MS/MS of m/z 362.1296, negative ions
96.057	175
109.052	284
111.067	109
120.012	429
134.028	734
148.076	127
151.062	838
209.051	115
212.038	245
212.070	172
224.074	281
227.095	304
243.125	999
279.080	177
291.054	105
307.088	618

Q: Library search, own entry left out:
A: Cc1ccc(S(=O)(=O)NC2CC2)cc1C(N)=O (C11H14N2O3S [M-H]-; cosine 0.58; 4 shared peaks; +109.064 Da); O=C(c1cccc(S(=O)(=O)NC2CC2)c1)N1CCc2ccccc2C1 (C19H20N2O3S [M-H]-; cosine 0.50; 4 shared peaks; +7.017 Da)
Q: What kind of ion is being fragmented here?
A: [M-H]-
Q: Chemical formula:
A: C16H21N5O3S
Q: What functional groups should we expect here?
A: amide, sulfonamide, benzene ring
Q: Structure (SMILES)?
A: Cc1ccc(S(=O)(=O)NC2CC2)cc1C(=O)N(C)Cc1nncn1C
Q: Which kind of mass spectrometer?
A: Bruker timsTOF Pro 2
Q: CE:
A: 40 eV
Q: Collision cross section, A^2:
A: 182.6
